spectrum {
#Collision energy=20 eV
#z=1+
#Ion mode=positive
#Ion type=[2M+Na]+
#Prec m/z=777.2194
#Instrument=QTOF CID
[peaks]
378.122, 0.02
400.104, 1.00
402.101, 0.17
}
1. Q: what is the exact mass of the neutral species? 377.1142
2. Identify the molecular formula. C18H20ClN3O4
